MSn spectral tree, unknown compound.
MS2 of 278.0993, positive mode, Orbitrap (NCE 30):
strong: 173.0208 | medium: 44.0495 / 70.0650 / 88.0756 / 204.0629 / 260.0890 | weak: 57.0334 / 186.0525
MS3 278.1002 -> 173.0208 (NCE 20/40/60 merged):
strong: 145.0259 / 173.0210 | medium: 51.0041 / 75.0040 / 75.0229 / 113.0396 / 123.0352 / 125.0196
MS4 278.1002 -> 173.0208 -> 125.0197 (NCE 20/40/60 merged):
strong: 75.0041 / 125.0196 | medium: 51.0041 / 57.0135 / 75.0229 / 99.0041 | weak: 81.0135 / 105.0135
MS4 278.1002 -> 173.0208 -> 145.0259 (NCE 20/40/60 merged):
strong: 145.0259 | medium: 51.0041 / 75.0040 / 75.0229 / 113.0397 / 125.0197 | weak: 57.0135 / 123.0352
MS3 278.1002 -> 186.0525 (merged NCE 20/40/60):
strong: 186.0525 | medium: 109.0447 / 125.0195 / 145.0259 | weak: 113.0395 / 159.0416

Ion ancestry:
C12H15F3NO3+ -(C4H11NO2)-> C8H4F3O+ -(CHFO)-> C7H3F2+
C12H15F3NO3+ -(C4H11NO2)-> C8H4F3O+ -(CO)-> C7H4F3+
C12H15F3NO3+ -(C3H8O3)-> C9H7F3N+
1. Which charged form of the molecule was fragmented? [M+H]+
2. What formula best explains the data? C12H14F3NO3
3. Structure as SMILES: CN(CC(O)CO)C(=O)c1ccc(C(F)F)c(F)c1
